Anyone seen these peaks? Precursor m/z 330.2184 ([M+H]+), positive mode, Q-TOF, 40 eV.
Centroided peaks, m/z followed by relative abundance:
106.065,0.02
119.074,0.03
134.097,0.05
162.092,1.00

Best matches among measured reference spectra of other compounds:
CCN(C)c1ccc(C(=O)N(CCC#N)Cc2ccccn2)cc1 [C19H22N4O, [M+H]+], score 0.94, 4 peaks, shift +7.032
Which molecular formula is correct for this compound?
C19H27N3O2
The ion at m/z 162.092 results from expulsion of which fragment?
C9H16N2O
Structural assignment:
CCN(C)c1ccc(C(=O)N2CCC(NC(=O)C3CC3)CC2)cc1
What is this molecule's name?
N-(1-{4-[ethyl(methyl)amino]benzoyl}piperidin-4-yl)cyclopropanecarboxamide
